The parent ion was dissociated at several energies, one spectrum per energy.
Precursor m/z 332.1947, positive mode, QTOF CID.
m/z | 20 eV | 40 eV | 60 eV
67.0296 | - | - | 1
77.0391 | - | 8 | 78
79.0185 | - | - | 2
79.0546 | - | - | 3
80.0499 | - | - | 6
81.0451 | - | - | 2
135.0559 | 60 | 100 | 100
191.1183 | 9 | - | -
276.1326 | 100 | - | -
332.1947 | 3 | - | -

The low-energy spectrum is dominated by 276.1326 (C12H17F3N3O+), the high-energy spectrum by 135.0559 (C7H7N2O+).
ADDUCT: [M+H]+
FRAGMENTS: 276.1326 C12H17F3N3O+, 135.0559 C7H7N2O+
FORMULA: C16H24F3N3O
SMILES: CCCN(CC(F)(F)F)C(=O)c1cc(C2CC2)n(C(C)(C)C)n1
NAME: 1-tert-butyl-5-cyclopropyl-N-propyl-N-(2,2,2-trifluoroethyl)-1H-pyrazole-3-carboxamide
